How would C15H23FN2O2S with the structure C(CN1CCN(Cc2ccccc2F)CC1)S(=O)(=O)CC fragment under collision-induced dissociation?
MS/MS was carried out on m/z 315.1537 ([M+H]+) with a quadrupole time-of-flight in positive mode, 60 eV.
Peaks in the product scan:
major (over 30%): 109.0450 [C7H6F+]
moderate (5 to 30%): 83.0291,84.0676 [C4H8N2+],83.0601 [C4H7N2+]
minor (up to 5%): 70.0652 [C4H8N+],152.0876 [C9H11FN+],113.1074 [C6H13N2+],89.0381 [C7H5+]
